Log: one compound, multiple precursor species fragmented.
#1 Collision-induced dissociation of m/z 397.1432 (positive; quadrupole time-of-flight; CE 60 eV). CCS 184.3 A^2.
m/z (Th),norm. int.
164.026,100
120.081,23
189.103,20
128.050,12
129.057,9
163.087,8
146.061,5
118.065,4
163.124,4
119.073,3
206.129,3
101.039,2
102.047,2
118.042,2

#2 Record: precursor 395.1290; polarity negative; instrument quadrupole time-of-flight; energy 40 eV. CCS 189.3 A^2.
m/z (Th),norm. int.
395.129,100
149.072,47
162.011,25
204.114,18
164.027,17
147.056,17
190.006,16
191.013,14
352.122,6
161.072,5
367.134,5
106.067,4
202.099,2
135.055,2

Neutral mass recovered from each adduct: 396.1359 from 397.1432 as [M+H]+, 396.1363 from 395.1290 as [M-H]-.
Based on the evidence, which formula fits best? C21H21ClN4O2
Assigned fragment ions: from the [M+H]+ precursor, 189.103 C11H13N2O+, 164.026 C9H7ClN+, 129.057 C9H7N+, 128.050 C9H6N+, 120.081 C8H10N+
Connectivity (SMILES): NC(=O)c1ccc(N2CCN(C(=O)Cc3c[nH]c4ccc(Cl)cc34)CC2)cc1
